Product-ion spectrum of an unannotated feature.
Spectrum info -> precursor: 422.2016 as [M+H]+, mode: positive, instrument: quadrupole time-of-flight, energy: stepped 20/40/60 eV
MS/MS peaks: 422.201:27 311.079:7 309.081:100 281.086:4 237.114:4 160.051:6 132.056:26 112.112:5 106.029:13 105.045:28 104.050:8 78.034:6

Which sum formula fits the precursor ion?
C23H28N5OS+
The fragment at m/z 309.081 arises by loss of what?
C7H15N
Provide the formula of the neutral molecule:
C23H27N5OS
Structure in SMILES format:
Cc1ccccc1-n1c(SCC(=O)N2CC(C)CC(C)C2)nnc1-c1cccnc1
